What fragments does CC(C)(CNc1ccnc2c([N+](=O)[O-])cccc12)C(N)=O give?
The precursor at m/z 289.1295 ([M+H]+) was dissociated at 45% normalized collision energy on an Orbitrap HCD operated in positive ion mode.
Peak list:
strong (>30%): 202.0608 [C10H8N3O2+]
medium (5-30%): 156.0679 [C10H8N2+] 198.1149 [C13H14N2+] 216.0402 244.1078 [C13H14N3O2+]
weak (<5%): 171.0551 [C10H7N2O+] 213.1021 [C13H13N2O+] 243.1363 [C14H17N3O+]
